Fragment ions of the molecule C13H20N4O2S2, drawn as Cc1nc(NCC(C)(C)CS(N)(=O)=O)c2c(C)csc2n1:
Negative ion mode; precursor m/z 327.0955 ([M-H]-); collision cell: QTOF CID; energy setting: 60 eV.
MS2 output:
79.9808 100
178.0447 19
63.9618 14
78.9724 11
61.9695 9
246.1037 2
Collision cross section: 186.4
